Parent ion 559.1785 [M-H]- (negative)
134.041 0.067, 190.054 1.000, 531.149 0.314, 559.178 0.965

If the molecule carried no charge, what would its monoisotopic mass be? 560.1871. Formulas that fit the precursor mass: C27H32F4O6S (+0.4 ppm), C35H29ClN2O3 (-1.6 ppm), C30H26F2N4O5 (-2.4 ppm), C20H37Cl2F3N2O8 (-3.8 ppm), C24H34Cl2F4N2O4 (+4.6 ppm); 321 CHNOPSFCl formulas within 5 ppm. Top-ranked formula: C30H26F2N4O5. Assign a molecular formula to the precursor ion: C30H25F2N4O5-. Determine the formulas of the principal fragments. 531.149 C28H21F2N4O5-. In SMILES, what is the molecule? CCOc1cn(-c2ccc(F)cc2C)nc1C(=O)Nc1ccc(Oc2ccnc3cc(OC)c(OC)cc23)c(F)c1. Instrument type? Orbitrap ID-X. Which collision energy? merged NCE 20/30/60.
